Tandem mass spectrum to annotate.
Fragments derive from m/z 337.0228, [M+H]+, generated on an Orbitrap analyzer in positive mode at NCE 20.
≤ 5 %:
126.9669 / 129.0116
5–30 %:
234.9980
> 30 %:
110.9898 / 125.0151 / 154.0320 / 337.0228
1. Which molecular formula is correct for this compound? C15H13ClN2OS2
2. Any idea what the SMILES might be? O=C(c1cccs1)N1CCN=C1SCc1ccccc1Cl
